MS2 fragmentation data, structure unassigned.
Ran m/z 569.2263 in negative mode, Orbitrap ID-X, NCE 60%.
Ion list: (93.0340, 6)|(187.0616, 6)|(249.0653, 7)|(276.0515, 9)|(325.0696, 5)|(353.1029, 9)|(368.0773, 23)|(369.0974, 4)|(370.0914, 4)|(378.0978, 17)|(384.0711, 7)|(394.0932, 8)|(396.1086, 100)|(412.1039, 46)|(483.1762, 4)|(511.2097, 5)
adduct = [M-H]-
formula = C29H30N8O5
smiles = CCn1c(-c2nonc2N)nc2cnc(Oc3cccc(NC(=O)c4ccc(OCCN5CCOCC5)cc4)c3)cc21
